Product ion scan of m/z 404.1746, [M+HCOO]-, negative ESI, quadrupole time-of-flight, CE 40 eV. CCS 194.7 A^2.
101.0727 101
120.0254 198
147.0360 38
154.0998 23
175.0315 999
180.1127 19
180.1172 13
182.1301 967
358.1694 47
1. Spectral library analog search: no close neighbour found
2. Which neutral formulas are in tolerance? C18H22FN5O2 (+1.8 ppm), C18H31ClNO2P (-4.7 ppm), C13H28F2N3O4P (-6.0 ppm), C16H21F4N5 (+8.6 ppm); 52 CHNOPSFCl formulas within 10 ppm
3. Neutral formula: C18H22FN5O2
4. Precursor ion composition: C19H23FN5O4-
5. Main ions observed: 182.1301 C9H16N3O-, 175.0315 C9H4FN2O-, 120.0254 C7H3FN-
6. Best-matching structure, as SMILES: CC(C)N1C(=O)NC2CN(C(=O)NCc3ccc(C#N)c(F)c3)CCC21
